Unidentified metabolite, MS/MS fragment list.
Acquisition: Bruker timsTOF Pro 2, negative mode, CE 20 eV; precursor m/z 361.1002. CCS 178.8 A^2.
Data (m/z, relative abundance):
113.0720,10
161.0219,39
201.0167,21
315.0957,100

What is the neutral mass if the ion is [M+HCOO]-? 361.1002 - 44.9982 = 316.1020 Da.
Accurate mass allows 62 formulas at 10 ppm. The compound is C14H15F3N2O3 (-4.7 ppm, 7 rings plus double bonds).
Product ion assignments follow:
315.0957 C14H14F3N2O3-, loss of formic acid from the adduct (CH2O2)
201.0167 C9H4F3O2-, loss of C6H12N2O3
161.0219 C7H4F3O-, loss of C8H12N2O4
113.0720 C5H9N2O-, loss of C10H7F3O4
Fragments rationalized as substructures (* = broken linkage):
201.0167 *C(=O)COc1cccc(C(F)(F)F)c1
161.0219 *Oc1cccc(C(F)(F)F)c1
113.0720 *N1CCC(C(N)=O)C1
The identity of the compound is FC(F)(F)c1cccc(OCC(=O)N2CCC(C(N)=O)C2)c1, formula C14H15F3N2O3.
